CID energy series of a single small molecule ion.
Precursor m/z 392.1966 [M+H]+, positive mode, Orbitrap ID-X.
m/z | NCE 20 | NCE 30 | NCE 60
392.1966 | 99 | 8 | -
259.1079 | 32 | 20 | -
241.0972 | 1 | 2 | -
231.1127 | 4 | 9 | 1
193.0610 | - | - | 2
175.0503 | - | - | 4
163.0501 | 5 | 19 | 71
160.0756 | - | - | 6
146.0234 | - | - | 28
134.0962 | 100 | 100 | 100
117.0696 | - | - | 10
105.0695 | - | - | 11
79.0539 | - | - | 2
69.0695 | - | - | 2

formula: C23H25N3O3
smiles: O=C(CCCCCn1c(=O)[nH]c2ccccc2c1=O)N1CCc2ccccc2C1
